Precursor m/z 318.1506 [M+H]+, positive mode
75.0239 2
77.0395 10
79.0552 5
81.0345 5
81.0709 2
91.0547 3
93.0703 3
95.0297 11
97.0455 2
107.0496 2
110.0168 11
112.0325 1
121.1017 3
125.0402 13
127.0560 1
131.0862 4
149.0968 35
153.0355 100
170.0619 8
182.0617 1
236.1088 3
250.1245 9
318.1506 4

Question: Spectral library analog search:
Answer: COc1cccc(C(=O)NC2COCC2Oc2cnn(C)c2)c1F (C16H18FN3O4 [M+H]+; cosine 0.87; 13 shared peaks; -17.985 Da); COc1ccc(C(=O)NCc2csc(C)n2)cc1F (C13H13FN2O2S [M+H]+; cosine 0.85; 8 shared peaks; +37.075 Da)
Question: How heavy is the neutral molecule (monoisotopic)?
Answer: 317.1427
Question: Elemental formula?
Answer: C18H20FNO3
Question: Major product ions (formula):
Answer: 153.0355 C8H6FO2+; 125.0402 C7H6FO+; 95.0297 C6H4F+
Question: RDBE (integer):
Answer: 9
Question: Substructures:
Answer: amide, methoxy, benzene ring, furan, aryl fluoride
Question: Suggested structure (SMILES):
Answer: COc1cccc(C(=O)N2CCCCCC2c2ccco2)c1F
Question: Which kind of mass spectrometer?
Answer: Bruker timsTOF Pro 2
Question: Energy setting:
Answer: 20/40/60 eV combined
Question: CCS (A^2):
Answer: 169.4
